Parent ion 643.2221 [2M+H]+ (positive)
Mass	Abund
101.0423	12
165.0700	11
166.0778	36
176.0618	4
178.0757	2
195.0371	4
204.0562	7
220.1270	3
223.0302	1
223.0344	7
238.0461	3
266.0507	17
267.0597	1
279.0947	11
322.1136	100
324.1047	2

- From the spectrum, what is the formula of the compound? C14H16FN5OS
- Determine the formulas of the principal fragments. 322.1136 C14H17FN5OS+; 266.0507 C10H9FN5OS+; 101.0423 C5H9S+
- SMILES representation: n1nnc(C)n1-c1ccc(F)c(NC(=O)CSCC(=C)C)c1
- MS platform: Bruker timsTOF Pro 2
- CE: 20/40/60 eV combined
